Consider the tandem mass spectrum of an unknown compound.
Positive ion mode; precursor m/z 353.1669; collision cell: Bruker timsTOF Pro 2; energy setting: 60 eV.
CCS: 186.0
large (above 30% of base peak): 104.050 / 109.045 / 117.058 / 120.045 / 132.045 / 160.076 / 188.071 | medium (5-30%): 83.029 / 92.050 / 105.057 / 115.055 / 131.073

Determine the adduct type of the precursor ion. [M+H]+. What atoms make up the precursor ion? C21H22FN2O2+. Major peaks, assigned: 188.071 C11H10NO2+; 132.045 C8H6NO+; 120.045 C7H6NO+; 117.058 C8H7N+; 115.055 C9H7+; 109.045 C7H6F+; 105.057 C7H7N+; 104.050 C7H6N+. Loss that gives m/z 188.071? C10H12FN. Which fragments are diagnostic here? 109.045 = fluorobenzyl. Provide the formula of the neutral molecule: C21H21FN2O2. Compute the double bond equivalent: 12. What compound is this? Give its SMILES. O=C1CCCN1c1ccc(C(=O)N(Cc2ccccc2F)C2CC2)cc1.
